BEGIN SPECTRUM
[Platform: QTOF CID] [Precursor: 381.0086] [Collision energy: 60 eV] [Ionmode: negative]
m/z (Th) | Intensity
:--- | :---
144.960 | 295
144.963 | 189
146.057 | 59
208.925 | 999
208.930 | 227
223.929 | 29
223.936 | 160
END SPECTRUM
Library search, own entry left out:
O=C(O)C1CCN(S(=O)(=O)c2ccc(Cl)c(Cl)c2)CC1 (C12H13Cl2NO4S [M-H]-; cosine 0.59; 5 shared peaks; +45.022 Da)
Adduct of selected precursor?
[M+HCOO]-
Monoisotopic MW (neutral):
336.0102
Formulas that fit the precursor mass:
C12H14Cl2N2O3S (+0.5 ppm), C10H4F4N4O5 (-4.1 ppm), C19H9FOS2 (+7.5 ppm); 116 CHNOPSFCl formulas within 10 ppm
Write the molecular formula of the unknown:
C12H14Cl2N2O3S
Which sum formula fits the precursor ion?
C13H15Cl2N2O5S-
What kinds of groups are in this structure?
amide, sulfonamide, benzene ring, pyrrolidine, aryl chloride
Candidate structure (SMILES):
CC1CN(S(=O)(=O)c2ccc(Cl)c(Cl)c2)CC1C(N)=O
